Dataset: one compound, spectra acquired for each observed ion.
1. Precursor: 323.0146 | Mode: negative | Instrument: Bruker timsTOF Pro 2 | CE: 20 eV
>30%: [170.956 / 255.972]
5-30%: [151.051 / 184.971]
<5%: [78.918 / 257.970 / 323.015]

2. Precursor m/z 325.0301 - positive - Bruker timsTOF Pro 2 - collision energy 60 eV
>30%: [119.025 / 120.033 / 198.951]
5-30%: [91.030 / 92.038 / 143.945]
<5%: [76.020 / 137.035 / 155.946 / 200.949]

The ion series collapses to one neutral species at 324.0219 from 323.0146 as [M-H]-, 324.0228 from 325.0301 as [M+H]+.
Q: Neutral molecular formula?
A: C12H13BrN4O2
Q: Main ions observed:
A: from the [M+H]+ precursor, 198.951 C6H4BrN2O+; 120.033 C6H4N2O+; 119.025 C6H3N2O+; 92.038 C5H4N2+; 91.030 C5H3N2+
Q: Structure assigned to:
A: N'-(5-bromopyridin-3-yl)-N-(1-cyanopropan-2-yl)-N-methylethanediamide
Q: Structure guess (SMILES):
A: CC(CC#N)N(C)C(=O)C(=O)Nc1cncc(Br)c1
